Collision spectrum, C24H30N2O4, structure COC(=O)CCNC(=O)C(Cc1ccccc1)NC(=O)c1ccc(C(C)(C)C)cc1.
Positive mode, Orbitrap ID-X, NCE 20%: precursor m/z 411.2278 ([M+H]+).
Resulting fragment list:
104.0704 0.35
161.0961 0.59
280.1696 1.00
308.1645 0.82
